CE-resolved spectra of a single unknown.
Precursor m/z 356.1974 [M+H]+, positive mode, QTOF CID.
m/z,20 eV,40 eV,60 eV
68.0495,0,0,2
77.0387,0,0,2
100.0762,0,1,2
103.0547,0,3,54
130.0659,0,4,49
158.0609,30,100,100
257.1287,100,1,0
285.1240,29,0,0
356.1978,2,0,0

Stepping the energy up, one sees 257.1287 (C15H17N2O2+) lose its lead to 158.0609 (C10H8NO+).
formula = C20H25N3O3
smiles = COC1CC(C(=O)N2CCCC2)N(C(=O)c2cc3ccc(C)cc3[nH]2)C1
